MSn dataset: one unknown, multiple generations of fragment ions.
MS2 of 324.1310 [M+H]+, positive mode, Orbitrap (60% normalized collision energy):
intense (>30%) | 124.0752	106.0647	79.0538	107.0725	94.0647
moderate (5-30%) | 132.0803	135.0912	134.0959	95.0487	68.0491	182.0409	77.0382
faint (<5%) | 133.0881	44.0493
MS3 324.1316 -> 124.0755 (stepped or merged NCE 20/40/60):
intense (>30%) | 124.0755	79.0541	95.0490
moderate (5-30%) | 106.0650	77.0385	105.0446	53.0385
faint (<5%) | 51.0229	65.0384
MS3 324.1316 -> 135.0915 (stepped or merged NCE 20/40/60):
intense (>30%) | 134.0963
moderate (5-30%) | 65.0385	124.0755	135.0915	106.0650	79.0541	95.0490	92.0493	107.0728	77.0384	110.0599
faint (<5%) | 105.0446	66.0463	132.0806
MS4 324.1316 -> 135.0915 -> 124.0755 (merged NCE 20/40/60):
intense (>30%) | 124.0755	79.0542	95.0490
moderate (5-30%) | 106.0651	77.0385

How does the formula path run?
C16H17F3N3O+ -(C8H6F3NO)-> C8H11N2+
Which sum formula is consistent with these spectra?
C16H16F3N3O
Translate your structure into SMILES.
Cc1cccc(CN2CC(Oc3ccnc(C(F)(F)F)c3)C2)n1
What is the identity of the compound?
4-({1-[(6-methylpyridin-2-yl)methyl]azetidin-3-yl}oxy)-2-(trifluoromethyl)pyridine
